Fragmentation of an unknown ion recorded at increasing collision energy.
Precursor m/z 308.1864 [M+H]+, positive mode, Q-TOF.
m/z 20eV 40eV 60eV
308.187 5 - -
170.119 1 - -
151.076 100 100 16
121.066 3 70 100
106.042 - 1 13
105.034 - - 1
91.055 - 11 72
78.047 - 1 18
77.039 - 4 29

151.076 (C9H11O2+) dominates at low energy and 121.066 (C8H9O+) at high energy.
1. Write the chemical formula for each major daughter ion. 151.076 C9H11O2+; 121.066 C8H9O+; 106.042 C7H6O+; 91.055 C7H7+; 78.047 C6H6+; 77.039 C6H5+
2. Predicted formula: C17H25NO4
3. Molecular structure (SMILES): C1COC(C)C(C(=O)N(C)Cc2ccc(OC)cc2OC)C1
